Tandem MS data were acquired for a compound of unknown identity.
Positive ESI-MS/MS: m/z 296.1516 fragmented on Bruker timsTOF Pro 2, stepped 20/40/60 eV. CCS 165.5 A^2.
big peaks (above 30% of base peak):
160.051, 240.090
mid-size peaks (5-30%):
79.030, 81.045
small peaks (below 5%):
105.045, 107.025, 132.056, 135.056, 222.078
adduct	[M+H]+
formula	C16H17N5O
smiles	CC(C)(C)n1c(NC(=O)c2cnccn2)nc2ccccc21
